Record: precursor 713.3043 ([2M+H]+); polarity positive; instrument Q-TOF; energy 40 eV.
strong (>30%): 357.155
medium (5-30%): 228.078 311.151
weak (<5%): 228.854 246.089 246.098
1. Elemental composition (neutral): C18H20N4O4
2. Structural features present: carboxylic acid; amide; benzene ring; piperidine; imidazole
3. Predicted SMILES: Cn1cncc1C(=O)Nc1cccc(C(=O)N2CCCCC2C(=O)O)c1
